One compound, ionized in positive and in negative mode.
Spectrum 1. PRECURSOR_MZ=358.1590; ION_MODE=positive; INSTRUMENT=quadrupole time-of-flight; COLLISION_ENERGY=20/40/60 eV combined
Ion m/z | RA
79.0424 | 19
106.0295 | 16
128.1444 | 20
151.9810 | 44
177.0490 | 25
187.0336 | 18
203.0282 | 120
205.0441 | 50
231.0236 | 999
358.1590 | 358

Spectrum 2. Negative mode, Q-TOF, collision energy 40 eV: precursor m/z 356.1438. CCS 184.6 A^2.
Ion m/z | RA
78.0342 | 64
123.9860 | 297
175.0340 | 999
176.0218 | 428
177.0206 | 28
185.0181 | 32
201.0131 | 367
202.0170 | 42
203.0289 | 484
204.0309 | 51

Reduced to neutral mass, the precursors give 357.1517 from 358.1590 as [M+H]+, 357.1511 from 356.1438 as [M-H]-.
{"formula": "C19H23N3O2S", "fragments": "from the [M+H]+ precursor, 205.0441 C10H9N2OS+, 203.0282 C10H7N2OS+, 151.9810 C6H2NO2S+", "smiles": "CCC1CCC(NC(=O)c2sccc2NC(=O)c2ccncc2)CC1"}
